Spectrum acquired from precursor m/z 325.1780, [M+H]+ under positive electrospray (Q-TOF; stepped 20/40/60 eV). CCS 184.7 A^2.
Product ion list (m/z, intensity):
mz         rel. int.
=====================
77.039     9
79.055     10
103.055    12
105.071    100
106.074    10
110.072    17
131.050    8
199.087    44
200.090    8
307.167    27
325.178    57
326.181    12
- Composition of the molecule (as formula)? C17H20N6O
- Structure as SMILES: n1[nH]c(CC)nc1CNC(=O)c1ccn(CCc2ccccc2)n1
